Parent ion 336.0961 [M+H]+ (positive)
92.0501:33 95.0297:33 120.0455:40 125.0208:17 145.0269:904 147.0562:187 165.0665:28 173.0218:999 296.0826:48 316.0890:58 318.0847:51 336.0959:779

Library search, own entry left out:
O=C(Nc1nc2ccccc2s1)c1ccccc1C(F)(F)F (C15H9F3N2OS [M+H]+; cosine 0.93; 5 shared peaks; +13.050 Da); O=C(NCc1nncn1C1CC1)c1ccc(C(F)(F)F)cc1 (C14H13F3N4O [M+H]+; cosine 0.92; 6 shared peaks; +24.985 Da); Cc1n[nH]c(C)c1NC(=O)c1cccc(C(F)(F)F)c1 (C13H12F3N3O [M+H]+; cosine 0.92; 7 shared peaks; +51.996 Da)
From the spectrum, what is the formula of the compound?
C16H12F3N3O2
Main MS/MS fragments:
316.0890 C16H12F2N3O2+; 173.0218 C8H4F3O+; 145.0269 C7H4F3+
Elucidated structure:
Cc1oc2ncnc(NC(=O)c3ccccc3C(F)(F)F)c2c1C
Title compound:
N-{5,6-dimethylfuro[2,3-d]pyrimidin-4-yl}-2-(trifluoromethyl)benzamide
Instrument:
Bruker timsTOF Pro 2
CE:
stepped 20/40/60 eV
CCS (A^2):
166.2
